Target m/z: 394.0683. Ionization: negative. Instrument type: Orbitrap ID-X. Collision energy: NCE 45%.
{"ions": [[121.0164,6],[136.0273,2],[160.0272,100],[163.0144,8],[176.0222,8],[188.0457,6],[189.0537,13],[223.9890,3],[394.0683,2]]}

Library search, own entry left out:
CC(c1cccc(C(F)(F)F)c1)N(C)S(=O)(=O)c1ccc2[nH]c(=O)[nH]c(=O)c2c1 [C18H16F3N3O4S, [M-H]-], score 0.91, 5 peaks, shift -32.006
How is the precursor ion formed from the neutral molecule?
[M-H]-
Candidate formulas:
C17H15F2N3O4S (+1.1 ppm), C17H13ClF3N5O (-1.3 ppm), C11H16F2N7O3PS (+3.7 ppm); 88 CHNOPSFCl formulas within 5 ppm
Predicted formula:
C17H15F2N3O4S
What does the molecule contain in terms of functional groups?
sulfonamide, benzene ring, pyrimidine, aryl fluoride
Propose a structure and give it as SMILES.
O=c1[nH]c(=O)c2cc(S(=O)(=O)N(C)C(C)c3cc(F)ccc3F)ccc2[nH]1
Common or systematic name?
N-[1-(2,5-difluorophenyl)ethyl]-N-methyl-2,4-dioxo-1,2,3,4-tetrahydroquinazoline-6-sulfonamide
